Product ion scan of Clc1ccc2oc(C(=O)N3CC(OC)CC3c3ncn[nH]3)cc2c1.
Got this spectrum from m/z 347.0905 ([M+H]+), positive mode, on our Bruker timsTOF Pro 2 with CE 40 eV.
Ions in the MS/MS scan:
96.056/15 <C4H6N3+>
98.060/6 <C5H8NO+>
100.040/3 <C4H6NO2+>
120.056/18 <C6H6N3+>
123.000/9 <C7H4Cl+>
165.010/14
177.046/8
178.990/100 <C9H4ClO2+>
185.048/3
192.021/5 <C10H7ClNO+>
202.007/2 <C11H5ClNO+>
219.093/6
220.016/7 <C11H7ClNO2+>
